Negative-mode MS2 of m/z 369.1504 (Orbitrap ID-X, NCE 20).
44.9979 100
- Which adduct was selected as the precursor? [M+HCOO]-
- Formula: C16H24N2O3S
- Connectivity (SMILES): COC1(CNC(=O)NCCOc2ccccc2)CCSCC1
